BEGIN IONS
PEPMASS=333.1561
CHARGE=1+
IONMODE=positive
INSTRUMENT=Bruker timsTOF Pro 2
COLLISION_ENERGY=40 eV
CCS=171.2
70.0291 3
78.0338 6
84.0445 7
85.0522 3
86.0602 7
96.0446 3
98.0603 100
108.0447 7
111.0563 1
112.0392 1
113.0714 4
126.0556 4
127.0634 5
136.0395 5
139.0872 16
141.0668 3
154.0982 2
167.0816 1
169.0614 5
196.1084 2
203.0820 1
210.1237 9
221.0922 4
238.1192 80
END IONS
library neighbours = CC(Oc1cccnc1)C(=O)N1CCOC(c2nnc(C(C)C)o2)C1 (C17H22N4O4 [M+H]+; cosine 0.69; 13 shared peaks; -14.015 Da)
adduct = [M+H]+
formula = C16H20N4O4
fragments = 238.1192 C11H16N3O3+; 210.1237 C10H16N3O2+; 139.0872 C7H11N2O+; 108.0447 C6H6NO+; 98.0603 C5H8NO+; 86.0602 C4H8NO+; 84.0445 C4H6NO+; 78.0338 C5H4N+
smiles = CC(C)c1nnc(C2CN(C(=O)COc3cccnc3)CCO2)o1
name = 1-{2-[5-(propan-2-yl)-1,3,4-oxadiazol-2-yl]morpholin-4-yl}-2-(pyridin-3-yloxy)ethan-1-one
